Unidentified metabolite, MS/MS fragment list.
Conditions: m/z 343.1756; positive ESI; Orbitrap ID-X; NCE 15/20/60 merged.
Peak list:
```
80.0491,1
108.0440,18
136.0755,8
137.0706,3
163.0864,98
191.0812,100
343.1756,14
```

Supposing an [M+H]+ ion, M works out to 343.1756 - 1.0073 = 342.1683 Da.
Got 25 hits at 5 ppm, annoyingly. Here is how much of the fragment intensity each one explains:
C13H23ClN8O 0.0 ppm, 100%
C12H23N8O2P +0.5 ppm, 100%
C11H19FN10O2 +2.0 ppm, 100%
C18H22N4O3 -2.5 ppm, 100%
Candidate C18H22N4O3 preferred (-2.5 ppm, RDBE 10); candidates such as C13H23ClN8O achieve the same coverage only with more heteroatom kinds.
Main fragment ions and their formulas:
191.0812 C10H11N2O2+, loss of C8H12N2O
163.0864 C9H11N2O+, loss of C9H12N2O2
137.0706 C7H9N2O+, loss of C11H14N2O2
136.0755 C8H10NO+, loss of C10H13N3O2
108.0440 C6H6NO+, loss of C12H17N3O2
Observed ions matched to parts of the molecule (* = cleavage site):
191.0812 *C(=O)C(C)n1nc2c(cc1=O)CCC2
163.0864 *C(C)n1nc2c(cc1=O)CCC2
137.0706 *n1nc2c(cc1=O)CCC2
136.0755 *Cc1ccc(OCC)nc1
In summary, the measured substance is CCOc1ccc(CNC(=O)C(C)n2nc3c(cc2=O)CCC3)cn1, of composition C18H22N4O3.
